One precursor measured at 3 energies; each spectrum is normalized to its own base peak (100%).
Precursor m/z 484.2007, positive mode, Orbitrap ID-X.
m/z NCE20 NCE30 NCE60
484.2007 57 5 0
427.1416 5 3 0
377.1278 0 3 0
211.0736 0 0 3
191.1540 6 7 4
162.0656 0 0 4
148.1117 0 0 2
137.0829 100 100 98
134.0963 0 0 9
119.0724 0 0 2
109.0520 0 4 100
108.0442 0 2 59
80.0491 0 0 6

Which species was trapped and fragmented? [M+H]+. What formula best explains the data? C24H29N5O4S. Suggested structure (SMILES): CCOc1ccc(NS(=O)(=O)c2cc(C(=O)N3CCN(c4cccc(C)c4)C(C)C3)n[nH]2)cc1.
